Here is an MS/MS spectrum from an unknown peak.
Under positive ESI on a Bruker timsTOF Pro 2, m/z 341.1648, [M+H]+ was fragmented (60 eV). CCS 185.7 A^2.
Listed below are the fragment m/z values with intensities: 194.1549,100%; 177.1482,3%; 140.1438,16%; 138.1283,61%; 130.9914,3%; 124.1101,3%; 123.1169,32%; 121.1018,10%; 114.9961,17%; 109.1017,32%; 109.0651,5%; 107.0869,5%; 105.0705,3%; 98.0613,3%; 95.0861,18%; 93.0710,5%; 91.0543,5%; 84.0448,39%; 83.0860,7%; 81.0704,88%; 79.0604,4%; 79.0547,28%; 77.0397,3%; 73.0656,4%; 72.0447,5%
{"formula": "C15H24N4O3S", "smiles": "CC1(C)CN(C(=O)CCn2cc(S(N)(=O)=O)cn2)C2CCCC21"}
